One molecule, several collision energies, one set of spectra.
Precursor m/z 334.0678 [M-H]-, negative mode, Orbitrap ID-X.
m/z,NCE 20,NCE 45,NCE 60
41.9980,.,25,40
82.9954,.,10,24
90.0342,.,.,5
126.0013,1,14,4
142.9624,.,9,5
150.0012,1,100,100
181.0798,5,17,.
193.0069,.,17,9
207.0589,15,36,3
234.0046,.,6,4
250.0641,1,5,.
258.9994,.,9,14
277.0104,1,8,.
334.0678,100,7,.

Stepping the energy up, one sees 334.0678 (C15H16N3O2S2-) lose its lead to 150.0012 (C7H4NOS-).
Question: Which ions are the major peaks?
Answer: 258.9994 C12H7N2OS2-, 207.0589 C10H11N2OS-, 193.0069 C8H5N2O2S-, 181.0798 C9H13N2S-, 150.0012 C7H4NOS-, 126.0013 C5H4NOS-, 82.9954 C4H3S-, 41.9980 CNO-
Question: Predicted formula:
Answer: C15H17N3O2S2
Question: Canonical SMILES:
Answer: CCN1CCc2c(sc(NC(=O)c3cccs3)c2C(N)=O)C1
